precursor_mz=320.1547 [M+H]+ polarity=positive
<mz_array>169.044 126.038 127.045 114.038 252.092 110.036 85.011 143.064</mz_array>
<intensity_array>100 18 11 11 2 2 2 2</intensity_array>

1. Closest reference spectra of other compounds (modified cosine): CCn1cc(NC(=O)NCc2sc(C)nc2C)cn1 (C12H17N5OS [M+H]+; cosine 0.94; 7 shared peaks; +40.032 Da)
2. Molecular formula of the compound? C15H21N5OS
3. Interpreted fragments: 169.044 C7H9N2OS+; 127.045 C6H9NS+; 126.038 C6H8NS+; 114.038 C5H8NS+
4. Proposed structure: Cc1nc(C)c(CNC(=O)Nc2cnn(C(C)C3CC3)c2)s1
5. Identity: 3-[1-(1-cyclopropylethyl)-1H-pyrazol-4-yl]-1-[(2,4-dimethyl-1,3-thiazol-5-yl)methyl]urea
6. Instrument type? Bruker timsTOF Pro 2
7. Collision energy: 40 eV
8. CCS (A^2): 185.8
